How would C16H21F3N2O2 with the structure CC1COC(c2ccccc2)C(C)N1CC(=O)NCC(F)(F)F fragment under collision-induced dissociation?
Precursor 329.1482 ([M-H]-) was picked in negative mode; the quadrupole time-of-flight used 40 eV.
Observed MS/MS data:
strong [>30%]: 68.9971, 96.0458, 133.0646 | medium [5-30%]: 155.0727, 161.0537, 195.0742, 223.1057, 309.1435
